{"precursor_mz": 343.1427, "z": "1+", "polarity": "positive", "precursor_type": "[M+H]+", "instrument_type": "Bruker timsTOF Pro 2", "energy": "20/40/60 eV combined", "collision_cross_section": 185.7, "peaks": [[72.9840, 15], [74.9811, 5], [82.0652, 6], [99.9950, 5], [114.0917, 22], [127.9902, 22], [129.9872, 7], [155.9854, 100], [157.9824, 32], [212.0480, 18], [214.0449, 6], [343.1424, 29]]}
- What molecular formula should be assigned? C16H23ClN2O4
- What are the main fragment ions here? 212.0480 C10H11ClNO2+; 155.9854 C6H3ClNO2+; 127.9902 C5H3ClNO+; 114.0917 C6H12NO+; 99.9950 C4H3ClN+; 82.0652 C5H8N+
- Enter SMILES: CC(C)COc1ncc(C(=O)N2CC(OC)CC2CO)cc1Cl
- Exam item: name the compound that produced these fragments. [(2S,4R)-1-[5-chloro-6-(2-methylpropoxy)pyridine-3-carbonyl]-4-methoxypyrrolidin-2-yl]methanol
